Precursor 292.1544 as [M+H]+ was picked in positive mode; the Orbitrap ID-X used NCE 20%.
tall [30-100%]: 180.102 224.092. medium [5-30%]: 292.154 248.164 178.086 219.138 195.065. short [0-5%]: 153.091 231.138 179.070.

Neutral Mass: 291.1471
Precursor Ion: C16H22NO4+
Fragments: 248.164 C15H22NO2+; 224.092 C11H14NO4+; 195.065 C10H11O4+; 180.102 C10H14NO2+; 178.086 C10H12NO2+
Neutral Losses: CO2 (carbon dioxide) to 248.164, C5H8 (isoprene (C5H8)) to 224.092
Formula: C16H21NO4
Groups: carboxylic acid; methoxy; tertiary amine; benzene ring
Smiles: COc1cc(OC)cc(C(C(=O)O)N2CC=C(C)CC2)c1
